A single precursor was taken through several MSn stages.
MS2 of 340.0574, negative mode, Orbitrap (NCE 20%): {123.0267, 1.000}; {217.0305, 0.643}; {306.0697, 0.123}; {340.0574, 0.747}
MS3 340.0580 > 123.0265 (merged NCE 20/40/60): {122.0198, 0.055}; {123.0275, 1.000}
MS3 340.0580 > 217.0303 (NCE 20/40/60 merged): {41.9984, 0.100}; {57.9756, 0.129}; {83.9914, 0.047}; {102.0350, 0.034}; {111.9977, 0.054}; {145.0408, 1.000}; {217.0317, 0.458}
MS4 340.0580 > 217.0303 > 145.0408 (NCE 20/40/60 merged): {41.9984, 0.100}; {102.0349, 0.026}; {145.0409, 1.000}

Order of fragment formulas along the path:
C17H14N3OS2- -(C10H7N3OS)-> C7H7S-
C17H14N3OS2- -(C7H7S)-> C10H7N3OS-
By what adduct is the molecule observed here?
[M-H]-
Neutral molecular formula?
C17H15N3OS2
Give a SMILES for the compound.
Cc1ccc(SCc2nnc(NC(=O)c3ccccc3)s2)cc1
